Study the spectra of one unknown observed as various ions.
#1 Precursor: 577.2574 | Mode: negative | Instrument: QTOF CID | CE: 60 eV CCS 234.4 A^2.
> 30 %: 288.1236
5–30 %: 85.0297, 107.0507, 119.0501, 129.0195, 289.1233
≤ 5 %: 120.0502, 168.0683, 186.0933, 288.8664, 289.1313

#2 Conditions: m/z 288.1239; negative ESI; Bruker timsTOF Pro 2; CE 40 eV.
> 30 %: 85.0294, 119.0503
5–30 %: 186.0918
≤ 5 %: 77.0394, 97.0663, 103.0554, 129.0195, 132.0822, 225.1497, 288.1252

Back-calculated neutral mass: 289.1323 from 577.2574 as [2M-H]-; 289.1312 from 288.1239 as [M-H]-.
{"formula": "C16H19NO4", "fragments": "from the [M-H]- precursor, 186.0918 C12H12NO-; 119.0503 C8H7O-; 85.0294 C4H5O2-; 77.0394 C6H5-", "smiles": "CC1CN(C(=O)C2CC2C(=O)O)CC(c2ccccc2)O1", "name": "2-(2-methyl-6-phenylmorpholine-4-carbonyl)cyclopropane-1-carboxylic acid"}
